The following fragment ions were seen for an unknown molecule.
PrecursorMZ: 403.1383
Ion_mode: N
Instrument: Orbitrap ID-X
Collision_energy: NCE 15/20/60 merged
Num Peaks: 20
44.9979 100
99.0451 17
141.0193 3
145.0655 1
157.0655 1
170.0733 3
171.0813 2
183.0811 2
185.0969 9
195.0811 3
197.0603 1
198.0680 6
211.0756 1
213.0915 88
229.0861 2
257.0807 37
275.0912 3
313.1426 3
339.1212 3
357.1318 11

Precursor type [M+HCOO]-; M(neutral) = 403.1383 - 44.9982 = 358.1401 Da.
Searched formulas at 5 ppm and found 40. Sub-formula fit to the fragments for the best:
C21H23FO2S -0.5 ppm, 100%
C16H18N6O4 +3.2 ppm, 100%
C14H20F2N6OS +3.8 ppm, 100%
C20H22O6 -4.3 ppm, 100%
Parsimony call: C20H22O6 (-4.3 ppm, RDBE 10) beats C16H18N6O4, which covers the fragments equally but needs more heteroatom kinds.
So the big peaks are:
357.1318 C20H21O6-, loss of formic acid from the adduct (CH2O2)
257.0807 C15H13O4-, loss of C6H10O4
213.0915 C14H13O2-, loss of C7H10O6
198.0680 C13H10O2-, loss of C8H13O6
185.0969 C13H13O-, loss of C8H10O7
170.0733 C12H10O-, loss of C9H13O7
99.0451 C5H7O2-, loss of C16H16O6
44.9979 CHO2-, loss of C20H22O6
Q: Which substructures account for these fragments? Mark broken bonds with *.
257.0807 *C1C(C)=C2C(=O)C=C(C)C2C2OC(=O)C(=C)C2C1O
99.0451 *OC(=O)C(C)=CC
Structural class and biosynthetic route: Terpenoids; Sesquiterpenoids; Guaiane sesquiterpenoids
Taken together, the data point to Deoxypumilin (C20H22O6; C=C1C(=O)OC2C3C(C)=CC(=O)C3=C(C)C(OC(=O)C(C)=CC)C(O)C12).
